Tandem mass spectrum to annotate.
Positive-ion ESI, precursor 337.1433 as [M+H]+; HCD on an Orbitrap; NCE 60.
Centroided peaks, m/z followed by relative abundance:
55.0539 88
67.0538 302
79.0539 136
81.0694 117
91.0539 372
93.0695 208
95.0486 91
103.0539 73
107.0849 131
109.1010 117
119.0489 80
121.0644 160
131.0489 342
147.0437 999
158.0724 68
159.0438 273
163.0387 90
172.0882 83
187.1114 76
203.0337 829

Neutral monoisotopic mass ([M+H]+): 337.1433 - 1.0073 = 336.1360 Da
Tolerance 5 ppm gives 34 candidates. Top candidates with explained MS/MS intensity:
C21H20O4 -0.4 ppm, 100%
C16H21ClN4O2 +2.1 ppm, 82%
C14H20N6O2S -2.4 ppm, 98%
C18H21FO5 -3.8 ppm, 100%
Candidate C21H20O4 preferred (-0.4 ppm, RDBE 12); candidates such as C18H21FO5 achieve the same coverage only with more heteroatom kinds.
Sub-formulas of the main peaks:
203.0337 C11H7O4+, loss of C10H14
159.0438 C10H7O2+, loss of C11H14O2
93.0695 C7H9+, loss of C14H12O4
91.0539 C7H7+, loss of C14H14O4
67.0538 C5H7+, loss of C16H14O4
Fragmentation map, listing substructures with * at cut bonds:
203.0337 *Oc1c2ccoc2cc2oc(=O)ccc12
93.0695 *C=CCC(C)=CC*
91.0539 *C=CCC(C)=CC*
67.0538 *C=CC(=C)C
The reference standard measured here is Anhydronotoptol, C21H20O4, c12cc3occc3c(OCC=C(C)CC=CC(=C)C)c1ccc(=O)o2.
Some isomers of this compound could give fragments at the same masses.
